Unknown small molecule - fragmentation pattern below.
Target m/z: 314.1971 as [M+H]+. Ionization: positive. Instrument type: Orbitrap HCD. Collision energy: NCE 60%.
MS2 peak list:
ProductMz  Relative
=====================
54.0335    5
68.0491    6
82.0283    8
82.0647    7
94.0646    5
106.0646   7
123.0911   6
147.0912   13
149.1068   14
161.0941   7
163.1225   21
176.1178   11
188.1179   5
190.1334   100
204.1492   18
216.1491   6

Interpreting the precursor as [M+H]+ gives M = 314.1971 - 1.0073, i.e. 313.1898 Da.
Candidates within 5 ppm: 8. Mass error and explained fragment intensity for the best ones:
C17H23N5O -1.4 ppm, 100%
C9H25ClFN9 -2.3 ppm, 63%
C16H27NO5 +2.9 ppm, 16%
Formula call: C17H23N5O | -1.4 ppm | RDBE 9
Interpretation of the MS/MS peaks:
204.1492 C12H18N3+, loss of C5H6N2O
190.1334 C11H16N3+, loss of C6H8N2O
176.1178 C10H14N3+, loss of C7H10N2O
149.1068 C9H13N2+, loss of C8H11N3O
147.0912 C9H11N2+, loss of C8H13N3O
82.0647 C5H8N+, loss of C12H16N4O
82.0283 C4H4NO+, loss of C13H20N4
Substructure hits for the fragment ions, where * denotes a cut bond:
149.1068 *c1nc(C2CC2)nc(C)c1C
147.0912 *c1nc(C2CC2)nc(C)c1C
82.0283 *Cc1cocn1
Candidate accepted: Cc1nc(C2CC2)nc(N2CCN(Cc3cocn3)CC2)c1C, C17H23N5O.
